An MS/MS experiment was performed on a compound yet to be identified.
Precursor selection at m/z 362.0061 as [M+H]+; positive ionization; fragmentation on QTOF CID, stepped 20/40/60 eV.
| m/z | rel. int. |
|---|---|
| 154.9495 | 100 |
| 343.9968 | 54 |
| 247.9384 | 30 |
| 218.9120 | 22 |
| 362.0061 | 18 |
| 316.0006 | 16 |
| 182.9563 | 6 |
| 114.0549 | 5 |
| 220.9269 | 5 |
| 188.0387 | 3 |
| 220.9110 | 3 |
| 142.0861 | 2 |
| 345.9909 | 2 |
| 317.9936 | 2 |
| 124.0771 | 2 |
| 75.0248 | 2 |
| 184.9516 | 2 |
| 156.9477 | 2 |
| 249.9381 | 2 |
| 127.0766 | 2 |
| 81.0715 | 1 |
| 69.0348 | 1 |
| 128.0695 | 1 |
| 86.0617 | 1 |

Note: [M+H]+ assumed; M = 362.0061 - 1.0073 = 360.9988 Da.
Elemental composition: C13H16BrNO4S, +1.3 ppm, RDBE 6.
Fragment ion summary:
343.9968 C13H15BrNO3S+, loss of water (H2O)
316.0006 C12H15BrNO2S+, loss of formic acid (or H2O + CO) (CH2O2)
247.9384 C7H7BrNO2S+, loss of C6H10O2
218.9120 C6H4BrO2S+, loss of C7H13NO2
154.9495 C6H4Br+, loss of C7H13NO4S
Bond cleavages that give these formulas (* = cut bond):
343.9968 *C(=O)C1CCN(S(=O)(=O)c2ccccc2Br)C1CC
316.0006 *C1CCN(S(=O)(=O)c2ccccc2Br)C1CC
247.9384 *CN(*)S(=O)(=O)c1ccccc1Br
218.9120 *S(=O)(=O)c1ccccc1Br
What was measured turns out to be CCC1C(C(=O)O)CCN1S(=O)(=O)c1ccccc1Br, i.e. C13H16BrNO4S.
